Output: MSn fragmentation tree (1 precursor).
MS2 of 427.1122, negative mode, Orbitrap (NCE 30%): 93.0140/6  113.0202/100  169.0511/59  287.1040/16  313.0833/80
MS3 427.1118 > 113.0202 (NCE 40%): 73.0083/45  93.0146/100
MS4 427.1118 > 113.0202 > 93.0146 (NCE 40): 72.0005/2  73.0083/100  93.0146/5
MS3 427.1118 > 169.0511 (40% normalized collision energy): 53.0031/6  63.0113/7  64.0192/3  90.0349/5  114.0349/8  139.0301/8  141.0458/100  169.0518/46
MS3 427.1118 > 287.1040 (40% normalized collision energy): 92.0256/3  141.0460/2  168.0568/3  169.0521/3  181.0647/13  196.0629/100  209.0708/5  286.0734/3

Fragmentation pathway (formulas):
C23H13F2N6O- -(C17H10N6O)-> C6H3F2- -(FH)-> C6H2F-
C23H13F2N6O- -(C7H2F2O)-> C16H11N6-
Adduct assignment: [M-H]-
Write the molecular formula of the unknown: C23H14F2N6O
SMILES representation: O=C(Nc1cccc(-c2ccc3nnc(-c4ccncc4)n3n2)c1)c1c(F)cccc1F
